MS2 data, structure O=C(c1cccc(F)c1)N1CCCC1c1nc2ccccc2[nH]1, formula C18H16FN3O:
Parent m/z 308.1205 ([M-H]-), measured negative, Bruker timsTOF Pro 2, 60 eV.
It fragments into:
[116.0387,30]  [117.0459,69]  [130.0538,310]  [131.0619,266]  [141.0458,102]  [141.0498,32]  [154.0547,52]  [155.0621,110]  [156.0695,200]  [157.0775,999]  [167.0611,99]
